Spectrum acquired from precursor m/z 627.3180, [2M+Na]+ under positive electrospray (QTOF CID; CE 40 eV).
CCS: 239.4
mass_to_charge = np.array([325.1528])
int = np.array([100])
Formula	C17H22N2O3
